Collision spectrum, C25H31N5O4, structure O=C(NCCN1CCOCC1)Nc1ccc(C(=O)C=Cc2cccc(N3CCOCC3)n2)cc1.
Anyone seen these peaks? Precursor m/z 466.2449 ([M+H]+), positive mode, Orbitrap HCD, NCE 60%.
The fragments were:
114.091 100 C6H12NO+
217.098 42 C12H13N2O2+
132.045 31 C8H6NO+
157.097 13 C7H13N2O2+
146.024 10 C8H4NO2+
173.071 10 C10H9N2O+
336.135 10 C19H18N3O3+
189.066 9 C10H9N2O2+
292.109 9 C17H14N3O2+
70.065 9 C4H8N+
146.060 8 C9H8NO+
44.050 8 C2H6N+
